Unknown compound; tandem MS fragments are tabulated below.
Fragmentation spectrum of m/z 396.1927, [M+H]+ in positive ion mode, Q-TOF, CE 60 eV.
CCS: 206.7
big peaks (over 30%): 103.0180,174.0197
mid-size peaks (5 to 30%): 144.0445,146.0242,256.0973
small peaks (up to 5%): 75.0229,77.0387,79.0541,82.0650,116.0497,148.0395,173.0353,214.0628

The [M+H]+ assignment implies a neutral mass of 396.1927 - 1.0073 = 395.1854 Da.
The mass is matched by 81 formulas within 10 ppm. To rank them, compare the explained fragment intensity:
C15H25N9O2S +0.6 ppm, 100%
C22H25N3O4 +2.3 ppm, 100%
C17H26ClN7O2 +4.5 ppm, 100%
C20H22FN7O -4.0 ppm, 99%
Parsimony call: C22H25N3O4 (+2.3 ppm, RDBE 12) beats C15H25N9O2S, which covers the fragments equally but needs more heteroatom kinds.
Proposed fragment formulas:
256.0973 C15H14NO3+, loss of C7H12N2O
174.0197 C9H4NO3+, loss of C13H22N2O
146.0242 C8H4NO2+, loss of C14H22N2O2
144.0445 C9H6NO+, loss of C13H20N2O3
103.0180 C7H3O+, loss of C15H23N3O3
82.0650 C5H8N+, loss of C17H18N2O4
79.0541 C6H7+, loss of C16H19N3O4
Substructures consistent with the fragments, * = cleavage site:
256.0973 *C(=O)c1ccc2c(c1)C(=O)N(C1CCCCC1)C2=O
174.0197 *C(=O)c1ccc2c(c1)C(=O)N(*)C2=O
146.0242 *c1ccc2c(c1)C(=O)N(*)C2=O
Assigned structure O=C1CC2CCC(CN1)N2C(=O)c1ccc2c(c1)C(=O)N(C1CCCCC1)C2=O; molecular formula C22H25N3O4.
